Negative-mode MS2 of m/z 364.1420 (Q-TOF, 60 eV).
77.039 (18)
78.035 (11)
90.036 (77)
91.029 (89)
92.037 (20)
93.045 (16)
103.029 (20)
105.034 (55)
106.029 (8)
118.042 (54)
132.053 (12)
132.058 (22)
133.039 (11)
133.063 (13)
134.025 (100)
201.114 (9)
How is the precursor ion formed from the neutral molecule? [M-H]-
Candidate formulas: C19H19N5O3 (+1.3 ppm), C14H28ClF3NO2P (-1.5 ppm), C19H27NO2S2 (+2.6 ppm), C13H24ClN5O5 (+7.3 ppm), C16H23N5O3S (-7.9 ppm); 73 CHNOPSFCl formulas within 10 ppm
So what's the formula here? C19H19N5O3
Detected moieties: amide, nitro, benzene ring, pyridine, piperidine
Structure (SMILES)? O=C(Cc1ccccc1[N+](=O)[O-])N1CCCC(c2nnc3ccccn23)C1
